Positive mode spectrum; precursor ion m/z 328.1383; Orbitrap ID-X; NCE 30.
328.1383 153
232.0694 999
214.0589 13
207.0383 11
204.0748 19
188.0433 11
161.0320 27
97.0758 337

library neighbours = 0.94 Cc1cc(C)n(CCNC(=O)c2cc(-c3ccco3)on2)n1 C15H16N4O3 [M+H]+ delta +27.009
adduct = [M+H]+
candidate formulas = C10H22ClN5O5 (+0.2 ppm), C14H16F3N5O (+1.0 ppm), C11H17F4N5O2 (-2.5 ppm); 20 CHNOPSFCl formulas within 5 ppm
formula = C14H16F3N5O
fragments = 232.0694 C9H9F3N3O+, 97.0758 C5H9N2+
rdbe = 8
groups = amide, pyrazole, pyrimidine, trifluoromethyl
smiles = Cc1cc(C)n(CCNC(=O)c2cc(C(F)(F)F)nc(C)n2)n1
